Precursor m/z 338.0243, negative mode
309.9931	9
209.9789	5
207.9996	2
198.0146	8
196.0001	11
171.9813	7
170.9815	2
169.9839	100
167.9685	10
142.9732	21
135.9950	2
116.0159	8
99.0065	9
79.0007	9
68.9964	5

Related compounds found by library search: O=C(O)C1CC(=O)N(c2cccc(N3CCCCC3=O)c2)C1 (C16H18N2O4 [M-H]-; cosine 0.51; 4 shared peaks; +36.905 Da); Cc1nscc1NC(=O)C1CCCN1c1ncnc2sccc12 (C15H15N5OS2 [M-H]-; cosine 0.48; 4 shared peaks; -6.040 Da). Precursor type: [M-H]-. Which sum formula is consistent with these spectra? C13H13ClF3NO2S. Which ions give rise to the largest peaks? 309.9931 C11H8ClF3NO2S-, 198.0146 C9H9ClNS-, 169.9839 C7H5ClNS-, 167.9685 C7H3ClNS-, 142.9732 C6H4ClS-, 116.0159 C4H3FNO2-, 99.0065 C2H2F3O-, 79.0007 C2HF2O-. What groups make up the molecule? amide; thioether; benzene ring; trifluoromethyl; aryl chloride. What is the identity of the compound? N-(6-chloro-3,4-dihydro-2H-1-benzothiopyran-4-yl)-2-(2,2,2-trifluoroethoxy)acetamide. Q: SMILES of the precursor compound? O=C(COCC(F)(F)F)NC1CCSc2ccc(Cl)cc21. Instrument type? Bruker timsTOF Pro 2. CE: 40 eV. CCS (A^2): 170.6.
